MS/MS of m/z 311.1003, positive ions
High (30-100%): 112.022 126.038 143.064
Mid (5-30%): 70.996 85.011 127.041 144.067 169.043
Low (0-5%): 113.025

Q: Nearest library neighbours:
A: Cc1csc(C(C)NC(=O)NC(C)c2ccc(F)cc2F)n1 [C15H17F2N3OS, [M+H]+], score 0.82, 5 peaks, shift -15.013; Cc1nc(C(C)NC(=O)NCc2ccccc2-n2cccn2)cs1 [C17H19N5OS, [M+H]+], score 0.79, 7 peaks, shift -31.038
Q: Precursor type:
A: [M+H]+
Q: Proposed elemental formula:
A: C13H18N4OS2
Q: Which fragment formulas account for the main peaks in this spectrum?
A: 143.064 C6H11N2S+, 126.038 C6H8NS+, 112.022 C5H6NS+
Q: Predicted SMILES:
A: Cc1nc(CN(C)C(=O)NC(C)c2csc(C)n2)cs1
Q: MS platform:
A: Bruker timsTOF Pro 2
Q: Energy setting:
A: 20/40/60 eV combined
Q: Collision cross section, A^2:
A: 169.1
